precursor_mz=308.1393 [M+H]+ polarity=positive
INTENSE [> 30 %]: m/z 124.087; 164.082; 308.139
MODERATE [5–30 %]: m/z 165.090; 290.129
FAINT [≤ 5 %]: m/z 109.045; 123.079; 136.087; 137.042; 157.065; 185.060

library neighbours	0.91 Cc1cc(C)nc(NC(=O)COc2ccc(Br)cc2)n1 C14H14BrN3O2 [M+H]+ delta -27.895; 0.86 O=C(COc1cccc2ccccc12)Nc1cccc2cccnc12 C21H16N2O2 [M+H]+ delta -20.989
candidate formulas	C18H17N3O2 (-0.2 ppm), C13H20F3N3S (-3.2 ppm), C12H23Cl2N5 (-3.3 ppm), C13H17F4N3O (+4.1 ppm), C11H14FN9O (+4.8 ppm); 17 CHNOPSFCl formulas within 5 ppm
formula	C18H17N3O2
smiles	c1cccc2ccc(OCC(=O)Nc3nc(C)cc(C)n3)cc12
instrument	Orbitrap ID-X
collision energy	20% (normalized)
